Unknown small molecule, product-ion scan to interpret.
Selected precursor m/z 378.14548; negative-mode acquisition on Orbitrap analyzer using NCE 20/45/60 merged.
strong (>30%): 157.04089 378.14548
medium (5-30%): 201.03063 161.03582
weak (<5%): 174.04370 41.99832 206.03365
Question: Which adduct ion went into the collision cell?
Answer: [M-H]-
Question: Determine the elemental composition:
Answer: C21H21N3O4
Question: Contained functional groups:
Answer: amide, methoxy, benzene ring, pyrrolidine, pyrimidine
Question: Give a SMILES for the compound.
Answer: COc1ccc(C2CCCN2C(=O)Cn2c(=O)[nH]c3ccccc3c2=O)cc1
